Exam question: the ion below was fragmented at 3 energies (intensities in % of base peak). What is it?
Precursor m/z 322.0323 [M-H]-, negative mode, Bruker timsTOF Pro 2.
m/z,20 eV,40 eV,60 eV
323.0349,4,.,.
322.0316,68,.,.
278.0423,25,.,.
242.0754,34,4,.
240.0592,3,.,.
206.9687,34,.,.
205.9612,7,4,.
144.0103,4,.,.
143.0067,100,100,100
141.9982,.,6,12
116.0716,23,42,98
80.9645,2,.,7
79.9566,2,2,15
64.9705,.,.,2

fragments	278.0423 C11H14ClFNO2S-; 206.9687 C7H5ClFO2S-; 143.0067 C7H5ClF-; 116.0716 C5H10NO2-; 79.9566 O3S-
formula	C12H15ClFNO4S
smiles	CCCN(CC(=O)O)S(=O)(=O)Cc1cc(F)ccc1Cl
